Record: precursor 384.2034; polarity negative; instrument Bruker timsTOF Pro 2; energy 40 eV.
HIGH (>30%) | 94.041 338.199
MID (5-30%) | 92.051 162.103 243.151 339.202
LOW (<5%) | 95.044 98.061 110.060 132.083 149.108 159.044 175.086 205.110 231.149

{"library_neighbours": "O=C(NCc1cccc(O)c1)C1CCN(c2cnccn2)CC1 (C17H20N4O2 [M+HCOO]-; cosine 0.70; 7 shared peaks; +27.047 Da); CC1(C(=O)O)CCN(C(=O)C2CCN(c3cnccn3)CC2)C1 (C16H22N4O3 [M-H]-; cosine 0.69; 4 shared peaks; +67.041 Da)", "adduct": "[M+HCOO]-", "candidate_formulas": "C19H25N5O (-2.1 ppm), C16H26FN5O2 (-5.5 ppm), C19H30FNOS (+5.8 ppm); 21 CHNOPSFCl formulas within 10 ppm", "formula": "C19H25N5O", "smiles": "CC(CNc1ccccc1)NC(=O)C1CCN(c2cnccn2)CC1"}
